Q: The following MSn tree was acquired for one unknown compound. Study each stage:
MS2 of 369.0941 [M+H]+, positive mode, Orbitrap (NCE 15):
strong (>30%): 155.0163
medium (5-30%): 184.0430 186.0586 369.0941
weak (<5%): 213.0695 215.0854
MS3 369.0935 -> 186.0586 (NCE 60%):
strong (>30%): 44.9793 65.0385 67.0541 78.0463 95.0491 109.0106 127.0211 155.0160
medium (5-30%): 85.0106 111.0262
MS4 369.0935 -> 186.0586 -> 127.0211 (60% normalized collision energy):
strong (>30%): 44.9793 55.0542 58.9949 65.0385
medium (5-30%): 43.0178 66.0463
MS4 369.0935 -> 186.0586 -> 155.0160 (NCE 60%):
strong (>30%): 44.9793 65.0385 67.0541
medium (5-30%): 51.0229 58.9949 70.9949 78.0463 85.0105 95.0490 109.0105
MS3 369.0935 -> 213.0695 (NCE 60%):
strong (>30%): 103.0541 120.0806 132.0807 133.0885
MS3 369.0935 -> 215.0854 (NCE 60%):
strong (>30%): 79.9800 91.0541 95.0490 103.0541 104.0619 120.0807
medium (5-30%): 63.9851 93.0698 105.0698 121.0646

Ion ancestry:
C16H21N2O4S2+ -(C8H9NO2S)-> C8H12NO2S+ -(C2H5NO)-> C6H7OS+
C16H21N2O4S2+ -(C8H9NO2S)-> C8H12NO2S+ -(CH5N)-> C7H7O2S+
C16H21N2O4S2+ -(C7H8O2S)-> C9H13N2O2S+
C16H21N2O4S2+ -(C7H6O2S)-> C9H15N2O2S+
Formula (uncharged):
C16H20N2O4S2
2D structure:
O=C(O)c1cc(CN(C)C(C)c2ccc(S(N)(=O)=O)cc2)c(C)s1
